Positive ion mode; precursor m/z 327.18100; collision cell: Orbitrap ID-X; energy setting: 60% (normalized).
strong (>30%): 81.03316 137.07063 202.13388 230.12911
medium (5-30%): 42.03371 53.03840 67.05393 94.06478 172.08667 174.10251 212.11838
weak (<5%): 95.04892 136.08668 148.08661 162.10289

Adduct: [M+H]+
Formula: C18H22N4O2
Smiles: C1(C(=O)NCc2ccco2)CCCN(c2cc3c(nn2)CCC3)C1
